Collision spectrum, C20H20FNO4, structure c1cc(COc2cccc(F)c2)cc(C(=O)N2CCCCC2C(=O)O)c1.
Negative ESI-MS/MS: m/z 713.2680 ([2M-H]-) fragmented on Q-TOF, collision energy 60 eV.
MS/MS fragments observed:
```
(95.0294 6%)
(111.0250 100%)
(123.0249 6%)
(188.1078 10%)
(216.1021 12%)
(312.1402 5%)
```
Ion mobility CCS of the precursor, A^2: 259.7
